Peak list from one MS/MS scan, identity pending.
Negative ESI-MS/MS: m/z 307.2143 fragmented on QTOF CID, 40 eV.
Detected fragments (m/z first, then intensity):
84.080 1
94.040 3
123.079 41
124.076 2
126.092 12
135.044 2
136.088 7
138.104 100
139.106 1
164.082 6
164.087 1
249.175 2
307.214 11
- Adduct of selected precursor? [M-H]-
- For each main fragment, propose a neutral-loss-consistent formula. 164.082 C8H10N3O-, 138.104 C7H12N3-, 136.088 C7H10N3-, 126.092 C7H12NO-
- The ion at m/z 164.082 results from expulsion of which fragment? C8H17NO
- What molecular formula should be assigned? C16H28N4O2
- Identify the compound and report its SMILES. CCCc1cc(NC(=O)N2CC(C)(C)OC(C)(C)C2)n(C)n1
